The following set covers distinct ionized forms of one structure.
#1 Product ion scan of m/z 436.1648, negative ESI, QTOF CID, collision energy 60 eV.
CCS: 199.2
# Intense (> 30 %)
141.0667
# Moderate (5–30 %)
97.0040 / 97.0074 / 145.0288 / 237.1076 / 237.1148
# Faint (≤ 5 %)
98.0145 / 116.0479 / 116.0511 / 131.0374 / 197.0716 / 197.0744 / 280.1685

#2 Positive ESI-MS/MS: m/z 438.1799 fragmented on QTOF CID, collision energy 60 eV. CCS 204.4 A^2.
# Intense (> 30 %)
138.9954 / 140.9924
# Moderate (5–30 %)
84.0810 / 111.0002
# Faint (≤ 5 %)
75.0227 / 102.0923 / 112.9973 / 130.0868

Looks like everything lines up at 437.1721 from 436.1648 as [M-H]-; 437.1726 from 438.1799 as [M+H]+ neutral.
FORMULA: C21H28ClN3O5
FRAGMENTS: from the [M-H]- precursor, 197.0716 C12H9N2O-, 141.0667 C6H9N2O2-
SMILES: CC(C)C(NC(=O)c1ccccc1Cl)C(=O)NC1CCN(C(C(=O)O)C(C)C)C1=O
